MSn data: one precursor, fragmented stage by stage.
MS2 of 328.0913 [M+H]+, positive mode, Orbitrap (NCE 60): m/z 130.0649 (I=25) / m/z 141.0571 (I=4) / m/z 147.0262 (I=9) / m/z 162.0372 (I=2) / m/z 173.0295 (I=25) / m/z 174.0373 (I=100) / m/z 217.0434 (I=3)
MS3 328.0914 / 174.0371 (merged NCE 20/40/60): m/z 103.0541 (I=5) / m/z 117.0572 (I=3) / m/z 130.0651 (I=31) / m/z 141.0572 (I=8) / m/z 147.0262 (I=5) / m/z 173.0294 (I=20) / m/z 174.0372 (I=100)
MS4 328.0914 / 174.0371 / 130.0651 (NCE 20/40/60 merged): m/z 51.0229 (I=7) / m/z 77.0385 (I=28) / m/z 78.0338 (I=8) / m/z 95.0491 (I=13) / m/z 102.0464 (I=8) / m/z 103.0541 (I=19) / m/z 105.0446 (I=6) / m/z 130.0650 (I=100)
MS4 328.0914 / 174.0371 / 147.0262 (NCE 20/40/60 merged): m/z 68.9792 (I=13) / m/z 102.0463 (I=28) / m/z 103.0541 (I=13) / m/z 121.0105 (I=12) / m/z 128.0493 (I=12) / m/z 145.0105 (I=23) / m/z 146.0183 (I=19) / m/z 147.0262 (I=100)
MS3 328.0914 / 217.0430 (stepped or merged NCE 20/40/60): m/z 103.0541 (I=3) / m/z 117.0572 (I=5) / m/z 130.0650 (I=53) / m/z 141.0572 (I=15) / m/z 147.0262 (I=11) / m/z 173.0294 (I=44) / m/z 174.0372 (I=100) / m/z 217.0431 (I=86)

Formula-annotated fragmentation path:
C17H15FN3OS+, minus C7H7FN2O gives C10H8NS+, minus CS gives C9H8N+
C17H15FN3OS+, minus C7H7FN2O gives C10H8NS+, minus CHN gives C9H7S+
C17H15FN3OS+, minus C6H6FN gives C11H9N2OS+
- Molecular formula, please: C17H14FN3OS
- Candidate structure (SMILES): O=C(NCc1cccnc1-c1cccs1)Nc1ccccc1F
